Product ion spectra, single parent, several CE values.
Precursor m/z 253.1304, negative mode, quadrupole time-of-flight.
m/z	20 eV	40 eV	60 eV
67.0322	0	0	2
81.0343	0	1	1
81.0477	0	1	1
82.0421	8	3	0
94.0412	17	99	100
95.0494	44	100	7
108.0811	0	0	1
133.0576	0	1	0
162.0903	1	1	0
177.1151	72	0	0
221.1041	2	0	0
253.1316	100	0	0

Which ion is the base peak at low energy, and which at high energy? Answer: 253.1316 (C11H17N4O3-) and 94.0412 (C4H4N3-), respectively.
ADDUCT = [M-H]-
FRAGMENTS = 177.1151 C9H13N4-, 95.0494 C6H7O-, 94.0412 C4H4N3-
FORMULA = C11H18N4O3
SMILES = COCC1(C(=O)O)CCCN1Cc1cnnn1C
